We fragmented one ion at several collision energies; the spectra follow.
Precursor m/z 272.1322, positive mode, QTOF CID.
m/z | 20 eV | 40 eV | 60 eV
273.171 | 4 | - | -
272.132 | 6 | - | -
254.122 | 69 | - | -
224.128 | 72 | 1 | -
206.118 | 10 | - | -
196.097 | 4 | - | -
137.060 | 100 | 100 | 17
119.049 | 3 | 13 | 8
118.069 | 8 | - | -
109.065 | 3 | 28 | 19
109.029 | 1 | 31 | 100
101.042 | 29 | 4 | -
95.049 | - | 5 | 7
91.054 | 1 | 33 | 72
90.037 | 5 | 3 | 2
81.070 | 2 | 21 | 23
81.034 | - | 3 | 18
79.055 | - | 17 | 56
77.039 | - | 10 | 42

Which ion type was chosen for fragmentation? [M+H]+
Predicted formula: C13H21NO3S
Annotation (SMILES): CSCCC(CO)NC(=O)c1occc1C(C)C
